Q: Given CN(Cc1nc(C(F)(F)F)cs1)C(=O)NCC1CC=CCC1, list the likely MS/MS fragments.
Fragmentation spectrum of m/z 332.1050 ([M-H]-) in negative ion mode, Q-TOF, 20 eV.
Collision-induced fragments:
292.0933 100 C14H15FN3OS-
332.1055 47 C14H17F3N3OS-
151.9790 13 C4HF3NS-
312.0957 9
275.0852 4
CCS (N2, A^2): 172.8
